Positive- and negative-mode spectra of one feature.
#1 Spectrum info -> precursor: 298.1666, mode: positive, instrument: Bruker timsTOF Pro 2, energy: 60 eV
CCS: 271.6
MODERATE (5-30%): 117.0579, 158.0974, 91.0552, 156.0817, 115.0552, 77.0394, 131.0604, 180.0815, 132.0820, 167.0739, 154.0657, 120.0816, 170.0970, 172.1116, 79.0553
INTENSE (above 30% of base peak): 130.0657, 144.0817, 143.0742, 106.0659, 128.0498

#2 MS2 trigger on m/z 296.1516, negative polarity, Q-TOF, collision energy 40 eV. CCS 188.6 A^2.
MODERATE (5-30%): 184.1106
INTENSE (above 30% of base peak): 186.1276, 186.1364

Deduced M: 297.1593 from 298.1666 as [M+H]+, 297.1589 from 296.1516 as [M-H]-.
Question: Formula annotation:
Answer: C16H19N5O
Question: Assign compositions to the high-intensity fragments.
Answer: from the [M+H]+ precursor, 144.0817 C10H10N+; 143.0742 C10H9N+; 130.0657 C9H8N+; 128.0498 C9H6N+; 106.0659 C7H8N+
Question: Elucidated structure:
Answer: CC12CCCCC1N(C(=O)Cn1cnnn1)c1ccccc12
Question: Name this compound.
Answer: 1-[(4aS,9aS)-4a-methyl-2,3,4,4a,9,9a-hexahydro-1H-carbazol-9-yl]-2-(1H-1,2,3,4-tetrazol-1-yl)ethan-1-one
